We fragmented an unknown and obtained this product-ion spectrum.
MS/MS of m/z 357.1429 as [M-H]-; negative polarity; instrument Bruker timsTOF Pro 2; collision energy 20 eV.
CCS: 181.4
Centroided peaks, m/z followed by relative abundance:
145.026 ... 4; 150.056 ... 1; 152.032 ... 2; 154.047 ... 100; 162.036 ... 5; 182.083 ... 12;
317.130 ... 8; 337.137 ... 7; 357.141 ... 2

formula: C17H21F3N2O3
groups: amide, lactam, methoxy, benzene ring, aryl fluoride
smiles: COC1CCCCN(CC(=O)NCCc2ccc(F)c(F)c2F)C1=O
name: 2-(3-methoxy-2-oxoazepan-1-yl)-N-[2-(2,3,4-trifluorophenyl)ethyl]acetamide
